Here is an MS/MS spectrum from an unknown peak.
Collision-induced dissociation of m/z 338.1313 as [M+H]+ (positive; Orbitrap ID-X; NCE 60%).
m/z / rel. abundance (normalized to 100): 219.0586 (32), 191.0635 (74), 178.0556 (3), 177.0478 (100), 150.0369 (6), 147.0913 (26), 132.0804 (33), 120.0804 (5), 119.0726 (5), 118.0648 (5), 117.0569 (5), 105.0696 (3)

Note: [M+H]+ assumed; M = 338.1313 - 1.0073 = 337.1240 Da.
Accurate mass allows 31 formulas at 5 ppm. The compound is C19H19N3OS (-2.6 ppm, 12 rings plus double bonds).
Interpreting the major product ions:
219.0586 C11H11N2OS+, loss of C8H9N
191.0635 C10H11N2S+, loss of C9H9NO
177.0478 C9H9N2S+, loss of C10H11NO
147.0913 C9H11N2+, loss of C10H9NOS
132.0804 C9H10N+, loss of C10H10N2OS
Each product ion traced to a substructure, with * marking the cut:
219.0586 *C(=O)CSc1nc2cc(C)c(C)cc2[nH]1
191.0635 *CSc1nc2cc(C)c(C)cc2[nH]1
177.0478 *Sc1nc2cc(C)c(C)cc2[nH]1
147.0913 *c1nc2cc(C)c(C)cc2[nH]1
The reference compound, Cc1cc2nc(SCC(=O)N3CCc4ccccc43)[nH]c2cc1C, has the formula C19H19N3OS.
